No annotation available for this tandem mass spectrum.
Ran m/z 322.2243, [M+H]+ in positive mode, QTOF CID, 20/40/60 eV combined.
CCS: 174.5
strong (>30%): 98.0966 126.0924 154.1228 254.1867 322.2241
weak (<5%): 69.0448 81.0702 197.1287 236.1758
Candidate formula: C16H27N5O2. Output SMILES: CC(Cn1ccnc1)NC(=O)NCCCN1CCCCCC1=O. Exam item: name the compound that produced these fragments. 3-[1-(1H-imidazol-1-yl)propan-2-yl]-1-[3-(2-oxoazepan-1-yl)propyl]urea.
